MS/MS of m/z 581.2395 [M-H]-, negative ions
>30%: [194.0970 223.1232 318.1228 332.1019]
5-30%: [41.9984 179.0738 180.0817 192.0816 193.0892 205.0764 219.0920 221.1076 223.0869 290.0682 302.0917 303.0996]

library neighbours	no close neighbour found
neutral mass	582.2478
candidate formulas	C26H43Cl2F2N4O2P (-0.2 ppm), C21H43FN2O13S (-0.4 ppm), C33H34N4O6 (-1.8 ppm), C23H43ClF4N4O2S2 (+2.7 ppm), C23H40F5N2O7P (-4.4 ppm); 272 CHNOPSFCl formulas within 5 ppm
formula	C33H34N4O6
diagnostic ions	41.9984 = cyanate
class	Indoles and derivatives / Pyrroloindoles
groups	lactam, alcohol, methoxy, aniline nitrogen, benzene ring, indole, piperazine
smiles	COC1C2(O)C(=O)N3C=CC(C)(C)c4[nH]c5ccccc5c4C=C3C(=O)N2C23C(CO)C(C)(C)N2c2ccccc2C13O
name	Okaramine D
instrument	Orbitrap ID-X, MSn scans merged into one pseudo-MS2
collision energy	merged NCE 20/40/45/60
